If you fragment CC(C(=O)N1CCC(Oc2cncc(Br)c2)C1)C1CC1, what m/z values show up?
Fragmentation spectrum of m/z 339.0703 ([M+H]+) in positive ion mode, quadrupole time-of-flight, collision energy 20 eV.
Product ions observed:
Product m/z|Relative|Ion
166.1236|18|C10H16NO+
173.9556|24|C5H5BrNO+
197.9557|9|C7H5BrNO+
225.9874|6|C9H9BrNO+
240.9615|17|C8H6BrN2O2+
243.0136|3|C9H12BrN2O+
268.9924|100|C10H10BrN2O2+
339.0710|82|C15H20BrN2O2+
